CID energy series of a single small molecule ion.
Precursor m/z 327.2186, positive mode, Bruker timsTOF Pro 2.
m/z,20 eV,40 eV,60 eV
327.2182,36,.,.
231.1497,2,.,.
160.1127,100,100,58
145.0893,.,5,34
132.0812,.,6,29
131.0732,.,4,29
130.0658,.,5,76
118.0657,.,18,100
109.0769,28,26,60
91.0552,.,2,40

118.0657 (C8H8N+) becomes the base peak at high energy, while 160.1127 (C11H14N+) holds that role at low energy.
Adduct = [M+H]+
Fragments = 160.1127 C11H14N+; 145.0893 C10H11N+; 132.0812 C9H10N+; 131.0732 C9H9N+; 130.0658 C9H8N+; 118.0657 C8H8N+; 109.0769 C6H9N2+; 91.0552 C7H7+
Formula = C19H26N4O
Smiles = c1cccc2c1CCC(C)N2CCC(=O)NCc1cnn(C)c1C
